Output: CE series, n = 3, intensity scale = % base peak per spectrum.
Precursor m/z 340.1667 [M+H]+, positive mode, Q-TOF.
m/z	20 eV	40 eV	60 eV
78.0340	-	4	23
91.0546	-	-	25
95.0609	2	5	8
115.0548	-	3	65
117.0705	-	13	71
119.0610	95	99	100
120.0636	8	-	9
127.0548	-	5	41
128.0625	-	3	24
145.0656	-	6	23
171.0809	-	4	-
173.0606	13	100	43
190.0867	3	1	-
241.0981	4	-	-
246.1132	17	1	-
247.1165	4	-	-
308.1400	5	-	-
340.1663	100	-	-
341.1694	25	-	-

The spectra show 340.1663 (C19H22N3O3+) as the strongest signal at low energy, with 119.0610 (C7H7N2+) taking its place at high energy.
FRAGMENTS: 246.1132 C14H16NO3+; 173.0606 C11H9O2+; 145.0656 C10H9O+; 128.0625 C10H8+; 127.0548 C10H7+; 119.0610 C7H7N2+; 117.0705 C9H9+; 115.0548 C9H7+
FORMULA: C19H21N3O3
SMILES: CCc1c(C(=O)N2CC(OC)CC2c2ncc[nH]2)oc2ccccc12
